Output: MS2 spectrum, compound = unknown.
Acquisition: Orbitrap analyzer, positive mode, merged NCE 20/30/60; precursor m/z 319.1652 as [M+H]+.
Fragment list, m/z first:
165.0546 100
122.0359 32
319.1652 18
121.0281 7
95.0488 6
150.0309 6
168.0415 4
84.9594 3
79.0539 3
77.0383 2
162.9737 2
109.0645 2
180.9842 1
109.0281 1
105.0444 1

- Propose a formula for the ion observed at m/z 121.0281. C7H5O2+
- Are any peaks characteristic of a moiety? 77.0383 = phenyl
- Which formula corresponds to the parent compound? C17H22N2O4
- Identify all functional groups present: amide; lactam; methoxy; benzene ring; piperidine
- Which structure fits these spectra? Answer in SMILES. COc1cccc(C(=O)N2CCC3(CC2)CNC(=O)C3)c1OC
